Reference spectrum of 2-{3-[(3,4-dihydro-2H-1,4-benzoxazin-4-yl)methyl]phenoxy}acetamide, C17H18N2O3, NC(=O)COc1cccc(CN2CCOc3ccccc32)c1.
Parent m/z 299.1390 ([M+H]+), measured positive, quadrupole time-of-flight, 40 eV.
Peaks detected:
77.039/0.06 [C6H5+]
79.054/0.03 [C6H7+]
91.055/0.04 [C7H7+]
106.066/0.06 [C7H8N+]
107.050/1.00 [C7H7O+]
120.045/0.08 [C7H6NO+]
134.060/0.05 [C8H8NO+]
135.068/0.28 [C8H9NO+]
146.061/0.02 [C9H8NO+]
148.076/0.12 [C9H10NO+]
164.071/0.48 [C9H10NO2+]
224.107/0.03 [C15H14NO+]
